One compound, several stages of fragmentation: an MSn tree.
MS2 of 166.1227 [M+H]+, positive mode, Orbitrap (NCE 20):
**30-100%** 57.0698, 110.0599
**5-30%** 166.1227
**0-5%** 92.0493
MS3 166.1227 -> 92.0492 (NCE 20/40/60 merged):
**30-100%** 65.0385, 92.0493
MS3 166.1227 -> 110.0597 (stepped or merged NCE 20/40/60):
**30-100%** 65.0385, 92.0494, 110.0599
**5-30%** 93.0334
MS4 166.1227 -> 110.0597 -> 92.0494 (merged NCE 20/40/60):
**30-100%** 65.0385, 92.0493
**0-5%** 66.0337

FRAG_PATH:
C10H16NO+ -(C4H10O)-> C6H6N+
C10H16NO+ -(C4H8)-> C6H8NO+ -(H2O)-> C6H6N+
Best-fit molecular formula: C10H15NO. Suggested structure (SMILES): CC(C)COc1ccccc1N. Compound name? 2-(2-methylpropoxy)aniline.
